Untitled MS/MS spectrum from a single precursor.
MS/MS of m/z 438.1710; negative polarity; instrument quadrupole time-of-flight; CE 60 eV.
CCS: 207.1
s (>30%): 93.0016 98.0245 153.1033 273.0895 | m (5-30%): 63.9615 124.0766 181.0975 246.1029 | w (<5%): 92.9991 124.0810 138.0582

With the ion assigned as [M+HCOO]-, the free molecule has mass 438.1710 - 44.9982 = 393.1728.
Accurate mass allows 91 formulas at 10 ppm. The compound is C19H27N3O4S (+1.4 ppm, 8 rings plus double bonds).
Candidate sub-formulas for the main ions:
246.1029 C16H12N3-, loss of C4H16O6S
181.0975 C9H13N2O2-, loss of C11H15NO4S
153.1033 C8H13N2O-, loss of C12H15NO5S
124.0766 C7H10NO-, loss of C13H18N2O5S
98.0245 C4H4NO2-, loss of C16H24N2O4S
93.0016 C2H5O2S-, loss of C18H23N3O4
63.9615 O2S-, loss of C20H28N3O4
Spectrum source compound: CCS(=O)(=O)N1CCC(NC(=O)C2CC(=O)N(c3ccc(C)cc3)C2)CC1, C19H27N3O4S.
The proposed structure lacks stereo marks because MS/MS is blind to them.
